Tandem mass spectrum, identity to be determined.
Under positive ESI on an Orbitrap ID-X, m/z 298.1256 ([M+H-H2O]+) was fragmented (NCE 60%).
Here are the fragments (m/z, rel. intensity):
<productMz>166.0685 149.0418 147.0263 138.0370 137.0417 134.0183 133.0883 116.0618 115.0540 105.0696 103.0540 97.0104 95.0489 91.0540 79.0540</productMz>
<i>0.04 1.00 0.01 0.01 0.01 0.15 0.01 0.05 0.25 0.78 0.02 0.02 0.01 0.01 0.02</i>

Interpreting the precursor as [M+H-H2O]+ gives M = 298.1256 + 17.0033, i.e. 315.1289 Da.
Candidates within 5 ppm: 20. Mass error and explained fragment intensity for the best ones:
C18H21NO2S -1.3 ppm, 100%
C11H18FN7OS +3.6 ppm, 100%
C15H22FNO3S -4.9 ppm, 100%
Parsimony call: C18H21NO2S (-1.3 ppm, RDBE 9) beats C11H18FN7OS, which covers the fragments equally but needs more heteroatom kinds.
Major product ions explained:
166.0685 C9H12NS+, loss of C9H8O
149.0418 C9H9S+, loss of C9H11NO
134.0183 C8H6S+, loss of C10H14NO
116.0618 C9H8+, loss of C9H12NOS
115.0540 C9H7+, loss of C9H13NOS
105.0696 C8H9+, loss of C10H11NOS
Fragmentation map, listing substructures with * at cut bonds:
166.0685 *NCC1(*)CCCc2sccc21
149.0418 *CC1(*)CCCc2sccc21
134.0183 *C1(*)CCCc2sccc21
105.0696 *Cc1cccc(C)c1
The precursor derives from N-[(4-hydroxy-4,5,6,7-tetrahydro-1-benzothiophen-4-yl)methyl]-2-(3-methylphenyl)acetamide (C18H21NO2S), SMILES Cc1cccc(CC(=O)NCC2(O)CCCc3sccc32)c1.
